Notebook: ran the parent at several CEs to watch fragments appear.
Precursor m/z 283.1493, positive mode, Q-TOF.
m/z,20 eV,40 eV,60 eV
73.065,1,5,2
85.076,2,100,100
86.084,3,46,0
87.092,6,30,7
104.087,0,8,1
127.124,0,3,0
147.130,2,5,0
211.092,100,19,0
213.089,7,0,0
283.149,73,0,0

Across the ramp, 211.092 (C7H16FN2O2S+) is the base peak at the low end and 85.076 (C4H9N2+) at the high end.
Selected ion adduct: [M+H]+. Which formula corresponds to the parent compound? C11H23FN2O3S. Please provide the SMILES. CC(C)(CO)N1CCN(S(=O)(=O)CCCF)CC1.
